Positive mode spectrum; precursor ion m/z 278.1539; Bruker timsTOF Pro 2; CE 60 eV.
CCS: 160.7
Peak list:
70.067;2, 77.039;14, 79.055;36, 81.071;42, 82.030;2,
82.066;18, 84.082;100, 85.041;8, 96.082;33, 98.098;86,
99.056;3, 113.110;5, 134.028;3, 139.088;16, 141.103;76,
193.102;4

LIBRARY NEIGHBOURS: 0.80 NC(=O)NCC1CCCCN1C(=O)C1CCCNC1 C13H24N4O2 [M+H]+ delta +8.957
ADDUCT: [M+H]+
FORMULA: C11H23N3O3S
FRAGMENTS: 141.103 C7H13N2O+; 139.088 C7H11N2O+; 98.098 C6H12N+; 96.082 C6H10N+; 84.082 C5H10N+; 82.066 C5H8N+; 81.071 C6H9+; 79.055 C6H7+
RDBE: 2
GROUPS: sulfonamide, urea, piperidine
NAME: 2-(methanesulfonamidomethyl)-N-propylpiperidine-1-carboxamide
SMILES: CCCNC(=O)N1CCCCC1CNS(C)(=O)=O
